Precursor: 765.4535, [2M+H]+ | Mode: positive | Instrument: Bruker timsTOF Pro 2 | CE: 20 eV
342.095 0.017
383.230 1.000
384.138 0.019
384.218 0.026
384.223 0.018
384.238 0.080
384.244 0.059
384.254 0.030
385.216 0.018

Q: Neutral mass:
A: 382.2230
Q: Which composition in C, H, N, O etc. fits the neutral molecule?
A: C19H26N8O
